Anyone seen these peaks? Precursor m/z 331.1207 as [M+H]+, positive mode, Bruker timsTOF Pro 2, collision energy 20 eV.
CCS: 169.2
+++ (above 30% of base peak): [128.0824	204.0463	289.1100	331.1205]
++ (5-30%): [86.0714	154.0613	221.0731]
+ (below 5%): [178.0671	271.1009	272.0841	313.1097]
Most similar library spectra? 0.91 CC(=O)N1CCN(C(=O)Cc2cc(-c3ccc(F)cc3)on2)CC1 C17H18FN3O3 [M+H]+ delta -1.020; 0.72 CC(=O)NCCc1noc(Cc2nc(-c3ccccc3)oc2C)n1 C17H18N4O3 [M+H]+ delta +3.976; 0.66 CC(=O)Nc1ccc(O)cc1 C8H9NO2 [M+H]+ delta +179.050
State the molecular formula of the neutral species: C16H15FN4O3
Major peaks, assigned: 313.1097 C16H14FN4O2+, 289.1100 C14H14FN4O2+, 272.0841 C14H11FN3O2+, 178.0671 C10H9FNO+, 154.0613 C6H8N3O2+, 128.0824 C5H10N3O+, 86.0714 C3H8N3+
Neutral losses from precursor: H2O (water) to 313.1097; C2H2O (ketene) to 289.1100
Groups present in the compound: amide; benzene ring; aryl fluoride
Report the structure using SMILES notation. CC(=O)NCCc1noc(Cc2coc(-c3ccc(F)cc3)n2)n1
